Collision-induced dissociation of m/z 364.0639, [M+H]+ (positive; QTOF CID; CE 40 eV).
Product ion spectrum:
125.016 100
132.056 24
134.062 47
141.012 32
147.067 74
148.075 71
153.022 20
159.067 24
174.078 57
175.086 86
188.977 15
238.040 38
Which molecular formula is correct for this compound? C15H14ClN5O2S
Enter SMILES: Cc1ccc(S(=O)(=O)Nc2nccc(-c3cnn(C)c3)n2)c(Cl)c1
